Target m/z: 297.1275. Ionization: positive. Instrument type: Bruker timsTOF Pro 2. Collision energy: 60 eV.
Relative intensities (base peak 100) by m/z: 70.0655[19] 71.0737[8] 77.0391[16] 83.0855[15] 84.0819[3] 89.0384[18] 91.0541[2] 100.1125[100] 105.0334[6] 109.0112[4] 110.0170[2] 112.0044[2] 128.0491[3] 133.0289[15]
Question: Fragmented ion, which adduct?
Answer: [M+H]+
Question: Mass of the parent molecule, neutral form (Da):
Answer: 296.1195
Question: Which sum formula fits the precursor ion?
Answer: C14H21N2O3S+
Question: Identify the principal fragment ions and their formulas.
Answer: 100.1125 C6H14N+; 89.0384 C7H5+; 70.0655 C4H8N+
Question: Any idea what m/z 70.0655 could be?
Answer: C4H8N+
Question: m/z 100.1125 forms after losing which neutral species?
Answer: C8H7NO3S
Question: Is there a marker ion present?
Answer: 77.0391 = phenyl
Question: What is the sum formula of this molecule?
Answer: C14H20N2O3S
Question: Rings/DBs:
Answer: 6
Question: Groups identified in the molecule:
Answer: primary amine, sulfonamide, benzene ring, furan
Question: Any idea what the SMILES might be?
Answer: CCC(CC)(CN)NS(=O)(=O)c1cc2ccccc2o1
